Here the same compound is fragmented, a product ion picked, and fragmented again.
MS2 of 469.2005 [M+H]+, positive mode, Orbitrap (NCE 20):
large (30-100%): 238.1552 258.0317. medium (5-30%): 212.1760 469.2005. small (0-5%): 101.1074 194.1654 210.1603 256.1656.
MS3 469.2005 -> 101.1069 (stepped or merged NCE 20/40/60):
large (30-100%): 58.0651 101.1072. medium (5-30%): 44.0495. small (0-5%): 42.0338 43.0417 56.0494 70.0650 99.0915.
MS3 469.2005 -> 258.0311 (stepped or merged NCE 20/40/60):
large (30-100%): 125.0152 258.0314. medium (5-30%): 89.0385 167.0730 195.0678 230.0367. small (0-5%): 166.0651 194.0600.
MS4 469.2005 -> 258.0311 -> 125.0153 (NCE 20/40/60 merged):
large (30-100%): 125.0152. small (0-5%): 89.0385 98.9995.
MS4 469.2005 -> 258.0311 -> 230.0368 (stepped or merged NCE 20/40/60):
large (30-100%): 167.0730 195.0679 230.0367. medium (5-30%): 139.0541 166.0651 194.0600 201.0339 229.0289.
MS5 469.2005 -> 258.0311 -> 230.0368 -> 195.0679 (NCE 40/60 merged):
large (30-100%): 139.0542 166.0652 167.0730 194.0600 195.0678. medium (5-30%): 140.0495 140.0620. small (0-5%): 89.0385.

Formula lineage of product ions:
C25H30ClN4O3+ -(C20H17ClN2O3)-> C5H13N2+
C25H30ClN4O3+ -(C11H21N3O)-> C14H9ClNO2+ -(C7H3NO2)-> C7H6Cl+
C25H30ClN4O3+ -(C11H21N3O)-> C14H9ClNO2+ -(CO)-> C13H9ClNO+ -(Cl)-> C13H9NO+
formula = C25H29ClN4O3
smiles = CN1CCN(C(=O)C2CCN(C(=O)c3cc4occc4n3Cc3ccc(Cl)cc3)CC2)CC1
name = 1-(1-{4-[(4-CHLOROPHENYL)METHYL]-4H-FURO[3,2-B]PYRROLE-5-CARBONYL}PIPERIDINE-4-CARBONYL)-4-METHYLPIPERAZINE
